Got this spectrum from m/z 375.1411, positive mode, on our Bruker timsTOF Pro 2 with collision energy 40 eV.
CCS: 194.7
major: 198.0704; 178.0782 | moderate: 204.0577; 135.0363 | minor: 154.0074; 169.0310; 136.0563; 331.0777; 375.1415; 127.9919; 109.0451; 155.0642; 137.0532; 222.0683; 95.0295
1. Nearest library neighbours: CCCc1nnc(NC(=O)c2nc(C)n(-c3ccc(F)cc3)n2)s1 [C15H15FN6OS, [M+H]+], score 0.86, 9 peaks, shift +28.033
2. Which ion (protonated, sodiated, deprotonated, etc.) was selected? [M+H]+
3. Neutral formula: C17H19FN6OS
4. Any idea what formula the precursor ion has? C17H20FN6OS+
5. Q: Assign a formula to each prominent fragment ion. 204.0577 C10H7FN3O+; 198.0704 C8H12N3OS+; 178.0782 C9H9FN3+
6. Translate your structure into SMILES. CCC(CC)c1nnc(NC(=O)c2nc(C)n(-c3ccc(F)cc3)n2)s1
